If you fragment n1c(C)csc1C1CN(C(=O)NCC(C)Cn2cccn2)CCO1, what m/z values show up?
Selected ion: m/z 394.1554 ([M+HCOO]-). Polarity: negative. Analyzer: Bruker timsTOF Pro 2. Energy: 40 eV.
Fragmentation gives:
S [> 30 %]	98.007 [C4H4NS-] / 140.017 [C6H6NOS-]
M [5–30 %]	66.035 [C4H4N-] / 183.059 [C8H11N2OS-] / 183.065
CCS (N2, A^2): 199.8
